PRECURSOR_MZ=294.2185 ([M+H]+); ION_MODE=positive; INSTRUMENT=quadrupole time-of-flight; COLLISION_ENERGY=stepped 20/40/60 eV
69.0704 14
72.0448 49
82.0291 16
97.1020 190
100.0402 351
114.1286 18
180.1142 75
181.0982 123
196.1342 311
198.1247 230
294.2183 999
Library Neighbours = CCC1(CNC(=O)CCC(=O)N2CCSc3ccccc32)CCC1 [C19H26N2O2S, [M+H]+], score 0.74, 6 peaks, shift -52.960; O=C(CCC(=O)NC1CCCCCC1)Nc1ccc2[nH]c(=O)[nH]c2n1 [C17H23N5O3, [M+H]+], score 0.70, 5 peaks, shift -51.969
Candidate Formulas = C13H28FN3O3 (-0.8 ppm), C16H27N3O2 (+3.1 ppm), C11H28ClN7 (+6.0 ppm), C9H24FN9O (+8.3 ppm), C13H31N3O2S (-8.4 ppm); 9 CHNOPSFCl formulas within 10 ppm
Formula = C16H27N3O2
Fragments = 198.1247 C9H16N3O2+; 181.0982 C9H13N2O2+; 97.1020 C7H13+
Groups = amide
Smiles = CC1CCCCC1NC(=O)CCc1nc(C(C)(C)C)no1
